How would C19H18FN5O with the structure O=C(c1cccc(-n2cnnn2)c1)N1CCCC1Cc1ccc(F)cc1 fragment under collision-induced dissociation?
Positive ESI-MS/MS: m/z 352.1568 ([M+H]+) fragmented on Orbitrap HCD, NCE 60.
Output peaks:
63.0231 (35, C5H3+), 81.0337 (120, C5H5O+), 83.0294 (25), 90.0340 (999, C6H4N+), 108.0447 (63, C6H6NO+), 109.0451 (756, C7H6F+), 115.0546 (30, C9H7+), 117.0451 (723), 119.0608 (30), 135.0559 (896), 145.0401 (892), 145.0513 (161, C7H5N4+)
